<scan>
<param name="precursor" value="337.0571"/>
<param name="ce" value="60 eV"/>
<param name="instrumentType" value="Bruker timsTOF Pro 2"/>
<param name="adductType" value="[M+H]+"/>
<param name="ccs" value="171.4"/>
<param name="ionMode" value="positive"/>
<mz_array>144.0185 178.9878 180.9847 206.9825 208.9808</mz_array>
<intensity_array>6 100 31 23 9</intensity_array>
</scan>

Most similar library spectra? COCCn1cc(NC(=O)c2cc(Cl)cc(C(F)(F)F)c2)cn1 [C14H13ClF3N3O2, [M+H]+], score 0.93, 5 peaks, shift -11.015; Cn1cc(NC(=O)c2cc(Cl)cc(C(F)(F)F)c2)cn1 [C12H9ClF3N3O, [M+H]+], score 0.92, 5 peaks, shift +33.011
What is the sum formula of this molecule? C13H12ClF3N2O3
Identify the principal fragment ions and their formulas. 206.9825 C8H3ClF3O+, 178.9878 C7H3ClF3+, 144.0185 C7H3F3+
Structure, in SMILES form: NC(=O)C1CN(C(=O)c2cc(Cl)cc(C(F)(F)F)c2)CCO1
